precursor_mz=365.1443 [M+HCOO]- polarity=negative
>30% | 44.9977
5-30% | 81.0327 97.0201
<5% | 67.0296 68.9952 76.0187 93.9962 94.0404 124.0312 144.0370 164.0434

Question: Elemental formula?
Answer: C13H19F3N4O2
Question: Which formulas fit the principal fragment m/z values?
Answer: 94.0404 C4H4N3-, 81.0327 C3H3N3-
Question: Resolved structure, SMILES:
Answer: CC1(C)CC(NC(=O)Nc2cnn(CC(F)(F)F)c2)CCO1
Question: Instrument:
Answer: Orbitrap ID-X
Question: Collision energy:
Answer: NCE 60%
